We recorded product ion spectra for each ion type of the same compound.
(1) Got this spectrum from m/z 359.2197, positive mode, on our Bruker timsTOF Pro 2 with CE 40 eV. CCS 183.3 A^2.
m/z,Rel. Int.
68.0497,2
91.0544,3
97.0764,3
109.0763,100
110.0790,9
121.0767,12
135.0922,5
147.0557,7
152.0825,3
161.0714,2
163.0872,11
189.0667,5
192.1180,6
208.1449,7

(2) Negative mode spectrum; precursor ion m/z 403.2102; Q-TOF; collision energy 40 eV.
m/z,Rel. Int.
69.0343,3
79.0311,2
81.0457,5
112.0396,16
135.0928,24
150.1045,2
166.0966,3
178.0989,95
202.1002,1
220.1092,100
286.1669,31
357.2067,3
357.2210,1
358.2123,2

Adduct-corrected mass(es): 358.2124 from 359.2197 as [M+H]+; 358.2120 from 403.2102 as [M+HCOO]-.
Write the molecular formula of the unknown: C18H26N6O2. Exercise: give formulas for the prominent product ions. from the [M+H]+ precursor, 208.1449 C11H18N3O+; 163.0872 C9H11N2O+; 147.0557 C8H7N2O+; 121.0767 C7H9N2+; 109.0763 C6H9N2+. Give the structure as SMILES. CCN1C(=O)CCC(C(=O)NCc2cn(C)nc2C)C1c1ccnn1C.
